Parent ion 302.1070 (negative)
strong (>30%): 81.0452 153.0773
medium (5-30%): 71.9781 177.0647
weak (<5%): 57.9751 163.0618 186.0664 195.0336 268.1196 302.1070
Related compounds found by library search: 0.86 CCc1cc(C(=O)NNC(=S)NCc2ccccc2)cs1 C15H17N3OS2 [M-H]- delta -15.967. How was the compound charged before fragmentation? [M-H]-. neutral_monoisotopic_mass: 303.1154. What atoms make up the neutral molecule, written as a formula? C14H17N5OS. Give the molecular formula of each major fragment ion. 153.0773 C6H9N4O-; 81.0452 C4H5N2-; 71.9781 CN2S-. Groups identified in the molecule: amide; benzene ring; pyrazole. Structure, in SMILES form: Cc1ccn(CC(=O)NNC(=S)NCc2ccccc2)n1. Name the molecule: N-benzyl-2-[(3-methyl-1H-pyrazol-1-yl)acetyl]hydrazinecarbothioamide. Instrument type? Orbitrap ID-X. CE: NCE 30%.
